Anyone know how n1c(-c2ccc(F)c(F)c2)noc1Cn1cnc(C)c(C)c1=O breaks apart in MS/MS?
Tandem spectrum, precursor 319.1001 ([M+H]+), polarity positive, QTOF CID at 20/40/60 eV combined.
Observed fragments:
medium (5-30%): 98.0604	109.0763	110.0603	113.0200	137.0713	165.0661	167.0417
strong (30-100%): 319.1007
